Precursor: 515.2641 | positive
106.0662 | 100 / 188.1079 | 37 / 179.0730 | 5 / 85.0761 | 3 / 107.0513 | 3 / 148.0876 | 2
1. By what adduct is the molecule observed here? [2M+H]+
2. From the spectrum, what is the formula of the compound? C13H15N5O
3. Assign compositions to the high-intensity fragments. 188.1079 C12H14NO+, 106.0662 C7H8N+
4. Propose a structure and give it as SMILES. O=C(Nc1ccc(Cc2nnn[nH]2)cc1)C1CCC1
5. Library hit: N-{4-[(1H-1,2,3,4-tetrazol-5-yl)methyl]phenyl}cyclobutanecarboxamide
6. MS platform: Bruker timsTOF Pro 2
7. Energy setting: 60 eV
8. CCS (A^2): 223.8
